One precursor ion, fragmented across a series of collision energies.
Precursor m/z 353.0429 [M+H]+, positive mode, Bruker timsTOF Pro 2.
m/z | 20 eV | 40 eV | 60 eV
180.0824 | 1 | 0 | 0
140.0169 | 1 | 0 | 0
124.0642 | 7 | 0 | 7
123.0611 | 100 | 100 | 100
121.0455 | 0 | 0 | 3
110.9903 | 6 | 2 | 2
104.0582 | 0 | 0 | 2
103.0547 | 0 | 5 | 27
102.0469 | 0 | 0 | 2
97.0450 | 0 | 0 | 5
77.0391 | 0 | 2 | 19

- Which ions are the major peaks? 123.0611 C8H8F+; 103.0547 C8H7+; 77.0391 C6H5+
- Chemical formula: C15H13FN2O3S2
- What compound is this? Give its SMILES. Cc1cc(F)ccc1CS(=O)(=O)Cc1noc(-c2ccsc2)n1
